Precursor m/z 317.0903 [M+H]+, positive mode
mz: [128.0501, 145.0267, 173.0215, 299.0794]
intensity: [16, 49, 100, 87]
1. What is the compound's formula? C17H11F3N2O
2. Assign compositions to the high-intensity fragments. 299.0794 C17H10F3N2+; 173.0215 C8H4F3O+; 145.0267 C7H4F3+
3. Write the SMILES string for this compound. O=C(Nc1cccc2cccnc12)c1cccc(C(F)(F)F)c1
4. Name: N-(quinolin-8-yl)-3-(trifluoromethyl)benzamide
5. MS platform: Bruker timsTOF Pro 2
6. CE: 40 eV
7. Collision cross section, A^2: 168.3
